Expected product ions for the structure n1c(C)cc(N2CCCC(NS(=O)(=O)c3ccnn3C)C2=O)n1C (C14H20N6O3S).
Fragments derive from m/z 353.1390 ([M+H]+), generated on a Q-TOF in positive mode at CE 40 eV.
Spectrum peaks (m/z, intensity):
96.069	49,
110.077	75,
111.080	65,
112.087	128,
113.072	237,
122.072	53,
123.092	109,
124.087	999,
129.012	59,
136.089	86,
137.097	245,
138.067	81,
145.007	248,
153.127	67,
164.119	494,
179.130	243,
191.130	57,
207.125	161,
271.087	113,
353.141	68
